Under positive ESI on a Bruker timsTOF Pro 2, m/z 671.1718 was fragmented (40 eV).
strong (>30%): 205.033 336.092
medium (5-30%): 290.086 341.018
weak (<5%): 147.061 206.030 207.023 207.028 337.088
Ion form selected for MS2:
[2M+H]+
Formula:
C16H17NO5S
Unsaturation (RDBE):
9
Write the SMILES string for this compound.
COc1ccc2sc(C(=O)N3CCOC(C(=O)O)C3)c(C)c2c1
